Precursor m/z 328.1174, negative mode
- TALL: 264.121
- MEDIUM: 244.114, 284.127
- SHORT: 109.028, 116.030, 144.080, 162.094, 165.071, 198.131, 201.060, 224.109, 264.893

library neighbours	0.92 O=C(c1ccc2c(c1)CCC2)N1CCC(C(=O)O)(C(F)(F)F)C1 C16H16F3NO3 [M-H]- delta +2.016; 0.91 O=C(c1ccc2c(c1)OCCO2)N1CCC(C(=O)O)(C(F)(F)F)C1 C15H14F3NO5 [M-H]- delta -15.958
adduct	[M-H]-
formula	C16H18F3NO3
fragments	284.127 C15H17F3NO-, 264.121 C15H16F2NO-, 244.114 C15H15FNO-
groups	carboxylic acid; amide; benzene ring; pyrrolidine; trifluoromethyl
smiles	CC(C)c1ccc(C(=O)N2CCC(C(=O)O)(C(F)(F)F)C2)cc1
name	1-[4-(propan-2-yl)benzoyl]-3-(trifluoromethyl)pyrrolidine-3-carboxylic acid
instrument	Bruker timsTOF Pro 2
collision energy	20 eV
ccs	244.4
